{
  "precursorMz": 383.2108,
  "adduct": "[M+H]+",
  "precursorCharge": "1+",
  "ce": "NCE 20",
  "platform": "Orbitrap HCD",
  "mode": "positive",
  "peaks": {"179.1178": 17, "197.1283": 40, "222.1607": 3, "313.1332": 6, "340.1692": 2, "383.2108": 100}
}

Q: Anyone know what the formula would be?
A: C18H30N4O3S
Q: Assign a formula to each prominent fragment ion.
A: 313.1332 C13H21N4O3S+, 179.1178 C10H15N2O+
Q: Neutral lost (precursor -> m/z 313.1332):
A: C5H10
Q: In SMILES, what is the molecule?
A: CCC(CC)n1nc(C(=O)N2CCN(C3CCS(=O)(=O)C3)CC2)cc1C
